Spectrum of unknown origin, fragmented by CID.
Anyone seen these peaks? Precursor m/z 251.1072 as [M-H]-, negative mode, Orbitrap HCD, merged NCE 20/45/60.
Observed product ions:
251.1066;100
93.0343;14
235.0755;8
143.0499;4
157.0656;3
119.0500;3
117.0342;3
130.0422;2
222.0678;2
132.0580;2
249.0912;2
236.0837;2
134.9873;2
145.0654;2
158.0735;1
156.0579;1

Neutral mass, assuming [M-H]-: 251.1072 + 1.0073 = 252.1145 Da.
9 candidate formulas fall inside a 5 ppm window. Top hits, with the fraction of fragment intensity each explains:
C7H14F2N6O2 -0.6 ppm, 97%
C12H17ClN4 +1.2 ppm, 67%
C17H16O2 -2.2 ppm, 97%
C8H18FN4O2P -2.6 ppm, 89%
C10H13FN6O +3.9 ppm, 69%
Coverage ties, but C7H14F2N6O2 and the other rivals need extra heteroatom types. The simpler C17H16O2 is right (-2.2 ppm; RDBE 10).
Reading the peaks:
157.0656 C11H9O-, loss of C6H6O
93.0343 C6H5O-, loss of C11H10O
Identified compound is (-)-nyasol; C17H16O2; C=CC(C=Cc1ccc(O)cc1)c1ccc(O)cc1
Classification: Lignans, neolignans and related compounds
Organisms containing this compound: Anemarrhena asphodeloides, Hypoxis angustifolia and others
